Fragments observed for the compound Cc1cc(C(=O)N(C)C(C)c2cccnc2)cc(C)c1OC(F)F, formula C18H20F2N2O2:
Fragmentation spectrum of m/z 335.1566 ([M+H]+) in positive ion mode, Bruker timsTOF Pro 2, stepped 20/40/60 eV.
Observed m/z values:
- INTENSE: 335.1574 [C18H21F2N2O2+]
- MODERATE: 106.0656 [C7H8N+] / 108.0814 / 149.0604 [C9H9O2+] / 199.0573 [C10H9F2O2+] / 212.0892 [C11H12F2NO+] / 240.1408 [C13H19FNO2+] / 267.1496 [C17H19N2O+]
CCS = 185.4
